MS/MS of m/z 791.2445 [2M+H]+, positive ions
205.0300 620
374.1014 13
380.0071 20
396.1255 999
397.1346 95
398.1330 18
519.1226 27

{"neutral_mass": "395.1191", "formula": "C22H21NO4S", "precursor_ion": "C44H43N2O8S2+", "fragments": "396.1255 C22H22NO4S+", "instrument": "Bruker timsTOF Pro 2", "collision_energy": "40 eV", "ccs": "272.3"}
